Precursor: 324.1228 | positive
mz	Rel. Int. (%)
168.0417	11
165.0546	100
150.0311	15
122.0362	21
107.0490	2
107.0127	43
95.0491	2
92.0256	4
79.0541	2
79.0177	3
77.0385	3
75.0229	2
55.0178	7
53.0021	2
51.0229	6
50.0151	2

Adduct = [M+H]+
Formula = C19H17NO4
Smiles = c1(OC)cccc(OC)c1C(=O)Oc1cccc2ccc(C)nc12
Name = GNF-Pf-1456
Instrument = Orbitrap ID-X, MSn scans merged into one pseudo-MS2
Collision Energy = NCE 15/20/40/60 merged
